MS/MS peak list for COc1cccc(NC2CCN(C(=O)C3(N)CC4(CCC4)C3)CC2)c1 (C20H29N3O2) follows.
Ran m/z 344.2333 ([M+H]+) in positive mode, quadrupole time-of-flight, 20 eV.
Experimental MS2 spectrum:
strong (>30%): 110.0969 207.1498 327.2096 344.2339
medium (5-30%): 84.0815 165.1390 177.1390 326.2235
CCS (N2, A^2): 187.6
